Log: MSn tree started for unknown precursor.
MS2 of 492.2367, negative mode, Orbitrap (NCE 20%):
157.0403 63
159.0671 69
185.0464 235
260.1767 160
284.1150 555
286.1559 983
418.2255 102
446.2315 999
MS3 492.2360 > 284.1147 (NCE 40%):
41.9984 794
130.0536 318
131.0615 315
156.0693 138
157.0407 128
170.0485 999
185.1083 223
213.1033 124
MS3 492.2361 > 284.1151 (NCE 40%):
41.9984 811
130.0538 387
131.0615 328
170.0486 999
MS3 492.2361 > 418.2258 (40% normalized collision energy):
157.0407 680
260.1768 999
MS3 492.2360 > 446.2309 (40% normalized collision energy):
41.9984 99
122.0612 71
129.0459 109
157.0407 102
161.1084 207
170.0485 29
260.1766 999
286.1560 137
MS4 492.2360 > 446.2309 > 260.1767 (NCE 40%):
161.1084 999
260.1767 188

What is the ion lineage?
C25H30N7O4- -(C11H16N2O2)-> C14H14N5O2-
C25H30N7O4- -(C11H16N2O2)-> C14H14N5O2-
C25H30N7O4- -(CH2O2)-> C24H28N7O2- -(C9H6N4O)-> C15H22N3O-
adduct	[M+HCOO]-
formula	C24H29N7O2
smiles	CCCC(NC(=O)Cc1ccc(-n2cnnn2)cc1)C(=O)Nc1cccc(N2CCCC2)c1
